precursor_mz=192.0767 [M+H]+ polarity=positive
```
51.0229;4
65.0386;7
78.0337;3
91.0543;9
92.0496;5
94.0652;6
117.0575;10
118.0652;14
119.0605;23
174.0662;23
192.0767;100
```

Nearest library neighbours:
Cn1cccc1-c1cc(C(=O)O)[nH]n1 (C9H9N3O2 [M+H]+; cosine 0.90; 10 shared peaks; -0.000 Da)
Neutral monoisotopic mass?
191.0695
Composition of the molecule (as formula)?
C9H9N3O2
Report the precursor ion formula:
C9H10N3O2+
Can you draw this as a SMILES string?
Cn1ccc(-c2cc(C(=O)O)[nH]n2)c1
MS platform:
Orbitrap ID-X
Which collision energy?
NCE 15/20/45/60 merged
